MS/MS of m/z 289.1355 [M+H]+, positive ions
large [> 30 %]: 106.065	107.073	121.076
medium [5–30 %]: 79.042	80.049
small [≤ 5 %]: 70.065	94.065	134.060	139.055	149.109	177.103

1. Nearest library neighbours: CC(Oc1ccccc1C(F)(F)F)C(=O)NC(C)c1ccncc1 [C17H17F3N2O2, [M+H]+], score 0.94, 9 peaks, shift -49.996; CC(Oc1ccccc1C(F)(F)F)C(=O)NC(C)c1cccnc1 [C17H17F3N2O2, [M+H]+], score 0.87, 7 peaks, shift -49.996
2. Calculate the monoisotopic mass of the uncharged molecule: 288.1274
3. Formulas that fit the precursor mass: C18H21ClO (+0.5 ppm), C16H17FN2O2 (+2.8 ppm), C15H22ClFO2 (-3.5 ppm), C13H21ClF4 (+5.0 ppm), C11H18ClFN6 (+5.8 ppm); 26 CHNOPSFCl formulas within 10 ppm
4. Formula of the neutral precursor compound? C16H17FN2O2
5. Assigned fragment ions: 134.060 C8H8NO+, 121.076 C7H9N2+, 107.073 C7H9N+, 106.065 C7H8N+, 80.049 C5H6N+, 79.042 C5H5N+
6. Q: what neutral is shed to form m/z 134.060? C8H10FNO
7. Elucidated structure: Fc1cccc(OC(C)C(=O)NC(C)c2ccncc2)c1
8. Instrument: Bruker timsTOF Pro 2
9. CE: 40 eV
10. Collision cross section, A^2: 167.1
